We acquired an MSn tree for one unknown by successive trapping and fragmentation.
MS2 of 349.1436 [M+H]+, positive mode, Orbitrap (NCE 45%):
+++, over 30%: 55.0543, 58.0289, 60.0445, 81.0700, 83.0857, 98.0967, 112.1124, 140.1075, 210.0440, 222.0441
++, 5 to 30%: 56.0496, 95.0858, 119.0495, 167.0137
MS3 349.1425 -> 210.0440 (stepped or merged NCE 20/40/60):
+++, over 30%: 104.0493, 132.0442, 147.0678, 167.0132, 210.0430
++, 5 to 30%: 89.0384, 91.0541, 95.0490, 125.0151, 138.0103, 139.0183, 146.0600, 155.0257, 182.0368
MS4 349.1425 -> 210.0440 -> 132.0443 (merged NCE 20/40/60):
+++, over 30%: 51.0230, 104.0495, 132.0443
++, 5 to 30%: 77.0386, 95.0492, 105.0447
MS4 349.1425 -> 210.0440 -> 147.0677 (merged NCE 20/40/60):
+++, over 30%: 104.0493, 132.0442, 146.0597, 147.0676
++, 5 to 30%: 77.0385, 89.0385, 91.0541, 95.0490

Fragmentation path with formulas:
C17H22ClN4O2+ -(C8H13NO)-> C9H9ClN3O+
formula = C17H21ClN4O2
smiles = COc1cc(-c2cn(CC(=O)NC3CCCCC3)nn2)ccc1Cl
